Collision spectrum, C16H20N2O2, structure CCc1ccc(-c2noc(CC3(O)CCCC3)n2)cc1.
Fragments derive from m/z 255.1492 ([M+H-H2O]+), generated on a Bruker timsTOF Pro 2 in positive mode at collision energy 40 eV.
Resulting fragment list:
MZ <- c(77.039, 79.055, 81.070, 103.055, 105.070, 133.077, 147.092, 197.071)
i <- c(25, 84, 100, 26, 33, 4, 97, 4)
